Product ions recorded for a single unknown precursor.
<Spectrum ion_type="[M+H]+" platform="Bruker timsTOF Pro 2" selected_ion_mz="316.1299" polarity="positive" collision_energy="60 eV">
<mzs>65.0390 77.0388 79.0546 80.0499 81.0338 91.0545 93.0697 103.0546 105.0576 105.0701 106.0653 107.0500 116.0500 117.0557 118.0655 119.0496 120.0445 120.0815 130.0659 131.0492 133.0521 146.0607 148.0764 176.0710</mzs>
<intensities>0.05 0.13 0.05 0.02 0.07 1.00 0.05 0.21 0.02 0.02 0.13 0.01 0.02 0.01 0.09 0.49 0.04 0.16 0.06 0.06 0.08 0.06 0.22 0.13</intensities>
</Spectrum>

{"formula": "C16H17N3O4", "smiles": "CC(NC(=O)NCc1ccco1)c1ccc2c(c1)NC(=O)CO2"}
